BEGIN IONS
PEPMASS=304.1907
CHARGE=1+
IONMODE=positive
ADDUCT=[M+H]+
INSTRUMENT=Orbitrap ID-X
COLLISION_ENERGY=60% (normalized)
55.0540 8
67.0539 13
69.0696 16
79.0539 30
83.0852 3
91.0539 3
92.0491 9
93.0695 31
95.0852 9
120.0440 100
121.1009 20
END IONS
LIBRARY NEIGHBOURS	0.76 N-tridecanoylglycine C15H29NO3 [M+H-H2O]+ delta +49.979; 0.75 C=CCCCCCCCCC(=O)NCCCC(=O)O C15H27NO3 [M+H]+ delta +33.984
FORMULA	C18H25NO3
PRECURSOR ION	C18H26NO3+
SMILES	C1CCCCC1CCC(=O)Nc1ccccc1C(=O)OCC
